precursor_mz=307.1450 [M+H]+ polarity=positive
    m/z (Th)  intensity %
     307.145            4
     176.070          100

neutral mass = 306.1368
candidate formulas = C12H23F4O2P (+1.8 ppm), C19H18N2O2 (+2.9 ppm), C16H22ClF3 (+4.9 ppm); 19 CHNOPSFCl formulas within 5 ppm
formula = C19H18N2O2
fragments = 176.070 C10H10NO2+
groups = lactam; alcohol; benzene ring; indole
smiles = Cn1cc(C2c3ccccc3C(=O)N2CCO)c2ccccc21
instrument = Orbitrap ID-X
collision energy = 20% (normalized)
